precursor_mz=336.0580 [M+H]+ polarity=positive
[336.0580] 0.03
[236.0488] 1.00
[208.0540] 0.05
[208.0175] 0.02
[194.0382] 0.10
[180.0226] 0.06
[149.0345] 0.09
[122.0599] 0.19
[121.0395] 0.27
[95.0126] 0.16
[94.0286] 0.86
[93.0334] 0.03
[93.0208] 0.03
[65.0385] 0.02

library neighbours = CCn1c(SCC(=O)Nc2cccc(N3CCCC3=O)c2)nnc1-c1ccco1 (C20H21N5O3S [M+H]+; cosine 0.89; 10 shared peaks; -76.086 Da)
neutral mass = 335.0511
candidate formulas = C12H15ClFN3O3S (+0.2 ppm), C13H13N5O2S2 (-1.0 ppm), C20H11ClFNO (-1.8 ppm), C13H5N9O3 (-2.4 ppm); 49 CHNOPSFCl formulas within 5 ppm
formula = C13H13N5O2S2
fragments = 236.0488 C10H10N3O2S+; 208.0540 C9H10N3OS+; 194.0382 C8H8N3OS+; 180.0226 C7H6N3OS+
rdbe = 10
groups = amide, thioether, furan, thiazole
smiles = CCn1c(SCC(=O)Nc2nccs2)nnc1-c1ccco1
instrument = Orbitrap ID-X, MSn scans merged into one pseudo-MS2
collision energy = stepped or merged NCE 15/20/40/60
